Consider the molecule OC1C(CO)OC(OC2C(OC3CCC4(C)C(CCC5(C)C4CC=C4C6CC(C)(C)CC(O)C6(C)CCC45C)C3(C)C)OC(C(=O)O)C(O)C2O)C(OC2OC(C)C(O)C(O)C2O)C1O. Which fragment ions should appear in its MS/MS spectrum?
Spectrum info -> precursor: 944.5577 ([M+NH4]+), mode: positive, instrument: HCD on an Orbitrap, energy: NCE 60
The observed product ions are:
{"mzs": [71.0489,81.0696,85.0281,93.0696,95.0852,107.0852,109.1009,121.1009], "intensities": [64,58,100,33,88,57,50,53]}
